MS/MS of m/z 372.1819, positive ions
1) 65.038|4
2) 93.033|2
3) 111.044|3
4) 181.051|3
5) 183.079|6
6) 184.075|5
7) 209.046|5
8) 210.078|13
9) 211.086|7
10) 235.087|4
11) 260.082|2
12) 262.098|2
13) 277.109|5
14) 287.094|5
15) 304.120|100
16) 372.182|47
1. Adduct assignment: [M+H]+
2. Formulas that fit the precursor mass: C22H21N5O (0.0 ppm), C12H27F2N7S2 (+2.4 ppm), C12H27FN5O5P (+3.3 ppm); 29 CHNOPSFCl formulas within 5 ppm
3. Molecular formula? C22H21N5O
4. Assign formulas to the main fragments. 304.120 C17H14N5O+; 210.078 C11H8N5+; 209.046 C11H5N4O+
5. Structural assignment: Nc1ncnc2c1c(-c1ccc(Oc3ccccc3)cc1)nn2C1CCCC1
6. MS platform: Orbitrap ID-X
7. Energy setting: NCE 20/45/60 merged
